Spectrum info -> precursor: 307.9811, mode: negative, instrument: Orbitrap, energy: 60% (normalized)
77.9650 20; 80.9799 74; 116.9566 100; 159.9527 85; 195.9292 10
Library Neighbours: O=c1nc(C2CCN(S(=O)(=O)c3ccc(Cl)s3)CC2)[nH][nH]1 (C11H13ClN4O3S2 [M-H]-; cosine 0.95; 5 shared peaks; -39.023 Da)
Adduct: [M-H]-
Neutral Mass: 308.9896
Candidate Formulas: C11H7N3O4S2 (+1.9 ppm), C13H6Cl2FN3O (+3.8 ppm), C10H12ClNO4S2 (-4.0 ppm), C7H11F3NO3PS2 (+4.4 ppm); 35 CHNOPSFCl formulas within 5 ppm
Formula: C10H12ClNO4S2
Smiles: O=C(O)C1(NS(=O)(=O)c2ccc(Cl)s2)CCCC1
